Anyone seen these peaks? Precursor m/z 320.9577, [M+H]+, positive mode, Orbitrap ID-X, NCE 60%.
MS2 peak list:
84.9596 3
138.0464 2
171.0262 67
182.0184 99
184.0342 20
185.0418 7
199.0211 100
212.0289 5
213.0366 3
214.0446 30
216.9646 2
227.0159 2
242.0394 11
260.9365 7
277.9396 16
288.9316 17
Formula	C14H9BrO2S
Smiles	COc1cc2ccccc2c(=O)c2cc(Br)sc12
